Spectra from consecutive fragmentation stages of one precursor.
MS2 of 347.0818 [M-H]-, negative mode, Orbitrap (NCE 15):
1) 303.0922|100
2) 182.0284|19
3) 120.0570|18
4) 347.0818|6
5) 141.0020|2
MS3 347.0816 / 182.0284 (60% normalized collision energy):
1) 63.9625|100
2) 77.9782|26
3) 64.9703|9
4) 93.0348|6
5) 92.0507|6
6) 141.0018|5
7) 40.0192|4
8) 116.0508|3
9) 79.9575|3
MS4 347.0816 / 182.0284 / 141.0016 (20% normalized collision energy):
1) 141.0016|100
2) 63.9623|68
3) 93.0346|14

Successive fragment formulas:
C15H15N4O4S-, minus C7H7N3O2 gives C8H8NO2S-, minus C2H3N gives C6H5O2S-
- Best-fit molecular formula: C15H16N4O4S
- Structure, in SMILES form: O=C(O)c1ccccc1S(=O)(=O)N1CCN(c2cnccn2)CC1
